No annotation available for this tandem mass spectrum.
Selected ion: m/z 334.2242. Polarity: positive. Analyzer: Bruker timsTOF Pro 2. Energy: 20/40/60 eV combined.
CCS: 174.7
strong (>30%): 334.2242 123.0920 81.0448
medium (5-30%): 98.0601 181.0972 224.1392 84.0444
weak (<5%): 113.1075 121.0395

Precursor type [M+H]+; M(neutral) = 334.2242 - 1.0073 = 333.2169 Da.
Of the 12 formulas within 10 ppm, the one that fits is C17H27N5O2 (+1.3 ppm, RDBE 7).
Peak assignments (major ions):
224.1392 C11H18N3O2+, loss of C6H10N2
181.0972 C9H13N2O2+, loss of C8H15N3
123.0920 C7H11N2+, loss of C10H17N3O2
98.0601 C5H8NO+, loss of C12H20N4O
81.0448 C4H5N2+, loss of C13H23N3O2
The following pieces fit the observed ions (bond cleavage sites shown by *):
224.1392 *CN1CCCN(C(=O)C2CCC(=O)N2)CC1
123.0920 *Cc1nccn1C(C)C
81.0448 *Cc1nccn1*
The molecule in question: 5-(4-{[1-(propan-2-yl)-1H-imidazol-2-yl]methyl}-1,4-diazepane-1-carbonyl)pyrrolidin-2-one (C17H27N5O2), SMILES CC(C)n1ccnc1CN1CCCN(C(=O)C2CCC(=O)N2)CC1.
